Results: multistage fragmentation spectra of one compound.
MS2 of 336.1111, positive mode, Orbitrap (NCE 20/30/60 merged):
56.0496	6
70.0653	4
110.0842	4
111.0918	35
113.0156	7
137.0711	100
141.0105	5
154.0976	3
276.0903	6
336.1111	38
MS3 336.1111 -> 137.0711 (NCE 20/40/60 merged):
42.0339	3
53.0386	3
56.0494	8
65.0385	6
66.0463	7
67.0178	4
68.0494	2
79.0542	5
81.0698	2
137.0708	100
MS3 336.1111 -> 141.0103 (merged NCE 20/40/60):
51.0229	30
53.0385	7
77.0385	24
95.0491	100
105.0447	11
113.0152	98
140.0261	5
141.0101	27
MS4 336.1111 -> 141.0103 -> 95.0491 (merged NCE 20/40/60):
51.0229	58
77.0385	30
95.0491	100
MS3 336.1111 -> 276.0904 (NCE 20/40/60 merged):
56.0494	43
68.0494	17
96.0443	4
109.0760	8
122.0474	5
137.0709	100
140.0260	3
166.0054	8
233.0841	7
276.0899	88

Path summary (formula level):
C16H19ClN3O3+ -(C9H10ClNO2)-> C7H9N2O+
C16H19ClN3O3+ -(C2H4O2)-> C14H15ClN3O+
Precursor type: [M+H]+
Top-ranked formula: C16H18ClN3O3
Structure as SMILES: Cc1nn(C)c(C)c1C(=O)NC(CC(=O)O)c1cccc(Cl)c1
